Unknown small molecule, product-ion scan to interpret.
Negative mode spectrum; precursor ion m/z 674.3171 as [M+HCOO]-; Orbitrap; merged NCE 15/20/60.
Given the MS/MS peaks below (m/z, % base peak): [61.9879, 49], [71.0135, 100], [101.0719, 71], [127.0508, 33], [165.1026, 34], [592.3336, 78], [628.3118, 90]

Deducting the [M+HCOO]- adduct from the precursor gives 674.3171 - 44.9982 = 629.3189 Da.
Mass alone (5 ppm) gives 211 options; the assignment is C29H48ClN5O8, error -0.4 ppm, RDBE 8.
Reading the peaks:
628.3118 C29H47ClN5O8-, loss of formic acid from the adduct (CH2O2)
592.3336 C29H46N5O8-, loss of CH3ClO2
Fragment-to-structure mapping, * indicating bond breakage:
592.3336 *CC(O)CC1OC(=O)CCNC(=O)C(C)N(C)C(=O)C(C(C)C)N(C)C(=O)C(C(C)CC)NC(=O)C2CCCN2C1=O
Identification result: Destruxin chl (C29H48ClN5O8) with SMILES CCC(C)C1NC(=O)C2CCCN2C(=O)C(CC(O)CCl)OC(=O)CCNC(=O)C(C)N(C)C(=O)C(C(C)C)N(C)C1=O.
